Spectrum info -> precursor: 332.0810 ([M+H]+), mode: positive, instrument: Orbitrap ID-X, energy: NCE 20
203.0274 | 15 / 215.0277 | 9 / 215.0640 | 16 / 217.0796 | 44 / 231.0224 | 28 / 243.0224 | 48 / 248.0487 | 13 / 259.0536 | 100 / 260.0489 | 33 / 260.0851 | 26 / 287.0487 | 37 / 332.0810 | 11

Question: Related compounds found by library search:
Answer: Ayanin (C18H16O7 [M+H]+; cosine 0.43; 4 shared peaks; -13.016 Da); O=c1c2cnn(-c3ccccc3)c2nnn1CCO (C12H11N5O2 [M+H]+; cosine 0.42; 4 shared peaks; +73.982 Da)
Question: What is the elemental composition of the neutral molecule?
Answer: C14H13N5O3S
Question: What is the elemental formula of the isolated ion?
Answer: C14H14N5O3S+
Question: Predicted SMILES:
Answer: c1cccc2c1c(SCC(N)=O)nc1c(C(=O)OCC)nnn12
